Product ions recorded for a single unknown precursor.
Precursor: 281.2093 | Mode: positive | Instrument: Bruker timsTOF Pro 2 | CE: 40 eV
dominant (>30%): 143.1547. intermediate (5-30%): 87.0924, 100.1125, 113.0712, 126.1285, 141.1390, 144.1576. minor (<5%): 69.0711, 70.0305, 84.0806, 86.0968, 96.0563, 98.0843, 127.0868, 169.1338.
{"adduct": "[M+H]+", "formula": "C13H24N6O", "groups": "tertiary amine; urea; piperazine", "smiles": "CC(C)C1CN(C)CCN1C(=O)NCc1ncn(C)n1"}
